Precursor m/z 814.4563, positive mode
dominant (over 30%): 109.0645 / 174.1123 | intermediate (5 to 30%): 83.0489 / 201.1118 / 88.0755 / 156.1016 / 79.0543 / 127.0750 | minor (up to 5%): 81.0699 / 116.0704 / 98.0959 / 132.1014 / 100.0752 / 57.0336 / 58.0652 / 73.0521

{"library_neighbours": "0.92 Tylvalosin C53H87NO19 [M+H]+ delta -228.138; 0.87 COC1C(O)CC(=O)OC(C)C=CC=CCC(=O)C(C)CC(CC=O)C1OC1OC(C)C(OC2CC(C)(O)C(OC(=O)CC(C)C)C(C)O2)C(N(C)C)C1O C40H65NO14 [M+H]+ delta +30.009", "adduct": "[M+H]+", "formula": "C41H67NO15", "rdbe": "9", "smiles": "CCC(=O)OC1CC(=O)OC(C)CC=CC=CC(O)C(C)CC(CC=O)C(OC2OC(C)C(OC3CC(C)(O)C(OC(=O)CC)C(C)O3)C(N(C)C)C2O)C1OC", "name": "Midecamycin", "reported_from": "Streptomyces mycarofaciens, Streptomyces fradiae", "instrument": "Orbitrap ID-X", "collision_energy": "NCE 20/30/60 merged"}
